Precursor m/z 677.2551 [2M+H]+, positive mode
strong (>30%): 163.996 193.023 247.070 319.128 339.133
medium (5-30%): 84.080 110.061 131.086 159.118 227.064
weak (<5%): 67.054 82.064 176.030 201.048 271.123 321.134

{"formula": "C17H17F3N2O2", "precursor_ion": "C34H35F6N4O4+", "fragments": "84.080 C5H10N+; 82.064 C5H8N+; 67.054 C5H7+", "smiles": "Cc1ccccc1C1CCN(C(=O)c2ncoc2C(F)(F)F)CC1", "instrument": "Bruker timsTOF Pro 2", "collision_energy": "60 eV", "ccs": "260.6"}
